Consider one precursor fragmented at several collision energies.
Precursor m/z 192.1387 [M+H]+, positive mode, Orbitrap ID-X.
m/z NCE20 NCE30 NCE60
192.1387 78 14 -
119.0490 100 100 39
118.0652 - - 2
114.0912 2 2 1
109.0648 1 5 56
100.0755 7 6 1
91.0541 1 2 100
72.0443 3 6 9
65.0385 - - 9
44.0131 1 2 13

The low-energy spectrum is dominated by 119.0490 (C8H7O+), the high-energy spectrum by 91.0541 (C7H7+).
1. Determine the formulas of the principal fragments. 119.0490 C8H7O+; 91.0541 C7H7+
2. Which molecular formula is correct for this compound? C12H17NO
3. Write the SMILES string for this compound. CCN(CC)C(=O)c1cccc(C)c1
4. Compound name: Diethyltoluamide
